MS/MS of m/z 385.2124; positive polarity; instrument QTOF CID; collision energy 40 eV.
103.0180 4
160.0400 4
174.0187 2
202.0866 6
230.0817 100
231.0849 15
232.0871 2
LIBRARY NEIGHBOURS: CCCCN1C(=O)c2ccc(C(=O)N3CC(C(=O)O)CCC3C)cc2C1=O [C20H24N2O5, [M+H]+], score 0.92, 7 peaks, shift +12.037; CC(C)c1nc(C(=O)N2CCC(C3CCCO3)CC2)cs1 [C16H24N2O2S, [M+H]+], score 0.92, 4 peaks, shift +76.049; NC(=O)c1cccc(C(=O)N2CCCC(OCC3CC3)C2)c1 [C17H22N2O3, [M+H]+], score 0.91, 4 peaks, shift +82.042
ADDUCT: [M+H]+
CANDIDATE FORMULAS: C14H30ClFN6O3 (-0.2 ppm), C22H28N2O4 (+0.6 ppm), C14H33ClN6O2S (-6.0 ppm), C15H33N2O7P (+6.7 ppm), C18H32N4OS2 (+8.8 ppm); 66 CHNOPSFCl formulas within 10 ppm
FORMULA: C22H28N2O4
RDBE: 10
GROUPS: amide; imide; benzene ring; piperidine
SMILES: CCCCN1C(=O)c2ccc(C(=O)N3CCC(C4CCOC4)CC3)cc2C1=O
